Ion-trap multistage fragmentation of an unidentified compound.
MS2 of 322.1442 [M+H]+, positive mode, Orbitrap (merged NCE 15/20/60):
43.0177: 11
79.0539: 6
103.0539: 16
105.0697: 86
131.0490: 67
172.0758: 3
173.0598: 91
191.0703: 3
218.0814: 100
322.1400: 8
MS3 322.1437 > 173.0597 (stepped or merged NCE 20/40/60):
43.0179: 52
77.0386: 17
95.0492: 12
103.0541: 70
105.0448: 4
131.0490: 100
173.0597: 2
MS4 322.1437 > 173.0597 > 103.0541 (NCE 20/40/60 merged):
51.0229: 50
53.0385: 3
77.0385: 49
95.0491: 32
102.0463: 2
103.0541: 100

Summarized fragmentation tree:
C20H20NO3+ -(C9H11NO)-> C11H9O2+ -(C3H2O2)-> C8H7+
FORMULA	C20H19NO3
SMILES	CC(=O)C1=C(O)C(=O)N(C(C)c2ccccc2)C1c1ccccc1
